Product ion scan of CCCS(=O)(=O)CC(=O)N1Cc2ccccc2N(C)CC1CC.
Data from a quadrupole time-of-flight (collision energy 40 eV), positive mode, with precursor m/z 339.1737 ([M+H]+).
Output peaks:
peak_list <- data.frame(mz = c(113.084, 132.082, 144.081, 145.089, 146.096, 148.043, 158.097, 159.105, 174.128, 190.147, 203.119, 220.101),
  intensity = c(44, 88, 23, 58, 51, 22, 29, 37, 100, 17, 18, 25),
  ion = c("C6H11NO+", "C9H10N+", "C10H10N+", "C10H11N+", "C10H12N+", "C5H10NO2S+", "C11H12N+", "C11H13N+", "C12H16N+", "C12H18N2+", "C12H15N2O+", "C9H18NO3S+"))
CCS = 174.6
